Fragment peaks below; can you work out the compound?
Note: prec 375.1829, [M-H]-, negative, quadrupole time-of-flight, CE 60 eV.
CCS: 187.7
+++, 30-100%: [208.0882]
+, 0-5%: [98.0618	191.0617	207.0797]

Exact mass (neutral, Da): 376.1899. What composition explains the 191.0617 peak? C13H7N2-. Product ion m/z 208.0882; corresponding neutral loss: C9H13NO2. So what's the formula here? C22H24N4O2. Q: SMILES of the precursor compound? CC(CC(=O)Nc1ccccc1-c1nc2ccccc2[nH]1)N1CCCCC1=O. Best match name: N-[2-(1H-1,3-benzodiazol-2-yl)phenyl]-3-(2-oxopiperidin-1-yl)butanamide.
